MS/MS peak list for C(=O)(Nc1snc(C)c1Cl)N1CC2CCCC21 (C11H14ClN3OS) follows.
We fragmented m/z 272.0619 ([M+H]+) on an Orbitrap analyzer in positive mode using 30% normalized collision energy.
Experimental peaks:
tall, >30% | 174.973 [C5H4ClN2OS+]	81.070 [C6H9+]	272.062 [C11H15ClN3OS+]	148.993 [C4H6ClN2S+]	98.096 [C6H12N+]
medium, 5-30% | 203.999 [C6H7ClN3OS+]	124.076 [C7H10NO+]	80.049 [C5H6N+]	79.054 [C6H7+]
short, <5% | 96.081 [C6H10N+]
